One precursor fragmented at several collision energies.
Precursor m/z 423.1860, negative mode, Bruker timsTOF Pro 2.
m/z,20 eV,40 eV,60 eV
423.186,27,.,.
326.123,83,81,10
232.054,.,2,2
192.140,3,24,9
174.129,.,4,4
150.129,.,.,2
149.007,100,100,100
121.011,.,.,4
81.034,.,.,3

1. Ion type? [M-H]-
2. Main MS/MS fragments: 326.123 C19H20NO2S-, 192.140 C12H18NO-, 149.007 C8H5OS-
3. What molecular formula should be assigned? C23H28N4O2S
4. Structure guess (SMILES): Cn1ccc(NC(=O)c2ccccc2SCC(=O)NC23CC4CC(CC(C4)C2)C3)n1
